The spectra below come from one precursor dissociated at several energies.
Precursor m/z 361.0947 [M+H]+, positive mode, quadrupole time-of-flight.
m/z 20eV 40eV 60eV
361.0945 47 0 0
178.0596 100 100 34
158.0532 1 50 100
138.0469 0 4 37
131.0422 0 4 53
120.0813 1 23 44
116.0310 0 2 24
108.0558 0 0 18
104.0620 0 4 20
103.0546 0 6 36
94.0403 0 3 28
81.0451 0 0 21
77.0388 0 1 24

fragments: 178.0596 C6H7F3N3+, 108.0558 C5H6N3+, 103.0546 C8H7+, 81.0451 C4H5N2+, 77.0388 C6H5+
formula: C14H15F3N4O2S
smiles: CC(c1ccc(S(N)(=O)=O)cc1)N(C)c1nccc(C(F)(F)F)n1
